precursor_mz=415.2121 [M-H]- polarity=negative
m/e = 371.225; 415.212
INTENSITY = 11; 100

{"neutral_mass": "416.2199", "formula": "C24H32O6", "precursor_ion": "C24H31O6-", "rdbe": "9", "np_class": "Terpenoids > Steroids", "smiles": "CC12CCC(O)CC1CCC1C2C(=O)C(O)C2(C)C(c3ccc(=O)oc3)CCC12O", "reported_from": "Bufo gargarizans, Bufo bufo", "instrument": "Orbitrap ID-X", "collision_energy": "NCE 20%"}
